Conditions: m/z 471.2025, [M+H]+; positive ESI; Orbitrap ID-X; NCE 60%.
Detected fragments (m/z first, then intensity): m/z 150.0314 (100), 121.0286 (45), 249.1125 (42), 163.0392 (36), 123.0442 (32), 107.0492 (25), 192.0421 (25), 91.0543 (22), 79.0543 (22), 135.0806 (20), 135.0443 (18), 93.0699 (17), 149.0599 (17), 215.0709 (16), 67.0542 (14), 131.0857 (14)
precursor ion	C26H31O8+
diagnostic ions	91.0543 = benzyl/tropylium
formula	C26H30O8
groups	carboxylic acid; phenol; benzene ring
smiles	c1(CCCCC)cc2cc(O)cc(Oc3c(O)cc(O)c(C(=O)O)c3CCCCC)c2c(=O)o1
